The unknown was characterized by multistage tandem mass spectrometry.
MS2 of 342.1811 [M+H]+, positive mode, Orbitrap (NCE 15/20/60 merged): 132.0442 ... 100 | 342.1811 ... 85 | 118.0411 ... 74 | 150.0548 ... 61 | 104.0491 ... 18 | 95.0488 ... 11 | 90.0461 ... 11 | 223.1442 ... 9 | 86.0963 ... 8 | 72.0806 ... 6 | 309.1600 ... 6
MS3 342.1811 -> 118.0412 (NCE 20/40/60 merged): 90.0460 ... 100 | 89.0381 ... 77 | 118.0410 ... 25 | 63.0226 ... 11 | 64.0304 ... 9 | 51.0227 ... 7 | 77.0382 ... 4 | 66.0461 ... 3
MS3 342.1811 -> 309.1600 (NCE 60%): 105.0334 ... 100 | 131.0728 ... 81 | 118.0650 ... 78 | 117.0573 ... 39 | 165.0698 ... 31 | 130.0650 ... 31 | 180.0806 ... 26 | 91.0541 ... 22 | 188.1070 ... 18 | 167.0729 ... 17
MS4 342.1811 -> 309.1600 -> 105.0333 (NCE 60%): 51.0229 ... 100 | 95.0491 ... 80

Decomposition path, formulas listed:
C19H24N3O3+ -(C11H18N3O2)-> C8H6O+
C19H24N3O3+ -(H3NO)-> C19H21N2O2+ -(C12H16N2O)-> C7H5O+
Best-fit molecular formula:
C19H23N3O3
How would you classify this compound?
N-phenylureas
Output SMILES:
CCCCN(Cc1ccc(C(=O)NO)cc1)C(=O)Nc1ccccc1
What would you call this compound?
Nexturastat A
